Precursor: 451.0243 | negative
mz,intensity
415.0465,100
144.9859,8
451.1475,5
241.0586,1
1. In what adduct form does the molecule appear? [M+Cl]-
2. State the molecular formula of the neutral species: C18H13ClF4N2O3
3. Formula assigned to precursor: C18H13Cl2F4N2O3-
4. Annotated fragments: 415.0465 C18H12ClF4N2O3-; 144.9859 C6H3ClFO-
5. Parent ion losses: ClH (hydrogen chloride) to 415.0465
6. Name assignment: S-23
7. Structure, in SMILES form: CC(O)(COc1ccc(Cl)c(F)c1)C(=O)Nc1ccc(C#N)c(C(F)(F)F)c1
8. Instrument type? Orbitrap ID-X
9. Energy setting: 15% (normalized)
